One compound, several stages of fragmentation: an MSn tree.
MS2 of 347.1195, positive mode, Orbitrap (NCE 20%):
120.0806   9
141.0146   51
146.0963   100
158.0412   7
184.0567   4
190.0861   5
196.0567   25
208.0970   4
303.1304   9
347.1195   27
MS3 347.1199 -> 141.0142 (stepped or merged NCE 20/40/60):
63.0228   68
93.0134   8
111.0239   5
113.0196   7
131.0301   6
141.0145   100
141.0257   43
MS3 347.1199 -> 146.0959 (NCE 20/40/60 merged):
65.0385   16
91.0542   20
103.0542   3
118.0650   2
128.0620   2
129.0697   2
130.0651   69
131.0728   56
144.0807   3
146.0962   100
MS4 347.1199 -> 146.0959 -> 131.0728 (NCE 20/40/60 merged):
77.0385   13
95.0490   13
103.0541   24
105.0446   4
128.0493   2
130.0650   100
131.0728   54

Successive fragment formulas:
C18H17F2N2O3+ -(C11H14N2O2)-> C7H3F2O+
C18H17F2N2O3+ -(C8H5F2NO3)-> C10H12N+ -(CH3)-> C9H9N+
1. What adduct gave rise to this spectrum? [M+H]+
2. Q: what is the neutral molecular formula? C18H16F2N2O3
3. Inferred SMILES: c1cc(C)ccc1N1CC(CNC(=O)c2c(F)cccc2F)OC1=O
